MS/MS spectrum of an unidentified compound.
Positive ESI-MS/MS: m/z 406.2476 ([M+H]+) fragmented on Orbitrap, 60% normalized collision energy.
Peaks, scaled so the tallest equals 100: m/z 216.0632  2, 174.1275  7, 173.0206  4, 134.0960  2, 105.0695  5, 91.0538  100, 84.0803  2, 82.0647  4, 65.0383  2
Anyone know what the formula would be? C25H31N3O2
Structure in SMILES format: O=C(NC1CCN(Cc2ccccc2)CC1)C1CC(=O)N(CCc2ccccc2)C1
Best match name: N-(1-BENZYLPIPERIDIN-4-YL)-5-OXO-1-(2-PHENYLETHYL)PYRROLIDINE-3-CARBOXAMIDE
